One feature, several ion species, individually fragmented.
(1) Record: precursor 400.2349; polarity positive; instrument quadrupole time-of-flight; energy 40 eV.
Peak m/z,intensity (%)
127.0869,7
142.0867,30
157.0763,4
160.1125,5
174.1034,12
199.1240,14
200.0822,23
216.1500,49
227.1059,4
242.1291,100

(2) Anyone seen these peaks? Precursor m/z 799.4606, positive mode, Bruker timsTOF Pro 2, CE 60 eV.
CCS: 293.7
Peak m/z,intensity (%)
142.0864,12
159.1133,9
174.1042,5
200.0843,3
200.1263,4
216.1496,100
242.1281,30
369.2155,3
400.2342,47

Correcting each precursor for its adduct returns 399.2276 from 400.2349 as [M+H]+, 399.2267 from 799.4606 as [2M+H]+.
Assigned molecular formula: C21H29N5O3
Can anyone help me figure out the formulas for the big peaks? from the [2M+H]+ precursor, 400.2342 C21H30N5O3+, 242.1281 C14H16N3O+, 216.1496 C13H18N3+, 159.1133 C7H15N2O2+, 142.0864 C7H12NO2+
Structural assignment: COC(=O)N1CCC(NC(=O)Nc2cnn(-c3ccccc3C)c2C(C)C)CC1
